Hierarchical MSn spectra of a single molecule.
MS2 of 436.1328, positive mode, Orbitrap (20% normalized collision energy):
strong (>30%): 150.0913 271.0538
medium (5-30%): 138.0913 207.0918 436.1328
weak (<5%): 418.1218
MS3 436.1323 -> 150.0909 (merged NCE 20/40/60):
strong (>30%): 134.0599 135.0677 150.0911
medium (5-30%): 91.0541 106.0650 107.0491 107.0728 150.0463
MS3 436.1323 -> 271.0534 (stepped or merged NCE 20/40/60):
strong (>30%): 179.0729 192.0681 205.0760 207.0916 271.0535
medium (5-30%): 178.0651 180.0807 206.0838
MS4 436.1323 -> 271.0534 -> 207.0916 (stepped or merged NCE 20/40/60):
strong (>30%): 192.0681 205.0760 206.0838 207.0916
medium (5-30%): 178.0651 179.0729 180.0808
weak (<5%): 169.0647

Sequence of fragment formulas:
C23H22N3O4S+ -(C14H10N2O3S)-> C9H12NO+
C23H22N3O4S+ -(C9H11NO2)-> C14H11N2O2S+ -(O2S)-> C14H11N2+
- In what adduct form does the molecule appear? [M+H]+
- Assigned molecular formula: C23H21N3O4S
- Any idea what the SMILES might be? c1c(C)ccc(OC)c1NC(=O)CN1N=C(c2ccccc2)c2ccccc2S1(=O)=O
